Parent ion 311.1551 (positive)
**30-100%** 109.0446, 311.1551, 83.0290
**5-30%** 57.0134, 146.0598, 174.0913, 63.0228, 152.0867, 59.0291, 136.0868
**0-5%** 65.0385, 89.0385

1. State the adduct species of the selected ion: [M+H]+
2. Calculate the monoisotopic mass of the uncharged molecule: 310.1481
3. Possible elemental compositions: C12H27N2O3PS (-0.6 ppm), C19H19FN2O (-1.0 ppm), C15H28Cl2O2 (+3.8 ppm), C16H20F2N2O2 (-4.7 ppm), C14H22N4O2S (+4.8 ppm); 16 CHNOPSFCl formulas within 5 ppm
4. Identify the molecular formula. C19H19FN2O
5. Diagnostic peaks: 109.0446 = fluorobenzyl
6. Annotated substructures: tertiary amine; benzene ring; piperidine; aryl fluoride
7. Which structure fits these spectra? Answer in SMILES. Fc1ccccc1CN1CCCC(c2nc3ccccc3o2)C1
8. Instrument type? Orbitrap ID-X, MSn scans merged into one pseudo-MS2
9. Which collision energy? stepped or merged NCE 20/40/45/60
